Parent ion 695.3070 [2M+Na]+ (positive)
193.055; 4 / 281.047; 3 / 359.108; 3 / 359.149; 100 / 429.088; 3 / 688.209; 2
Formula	C19H20N4O2
Groups	amide, methoxy, benzene ring, indole, piperidine
Name	5-methoxy-3-[1-(pyridazine-4-carbonyl)piperidin-4-yl]-1H-indole
Smiles	COc1ccc2[nH]cc(C3CCN(C(=O)c4ccnnc4)CC3)c2c1
Instrument	Bruker timsTOF Pro 2
Collision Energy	20/40/60 eV combined
Ccs	250.7
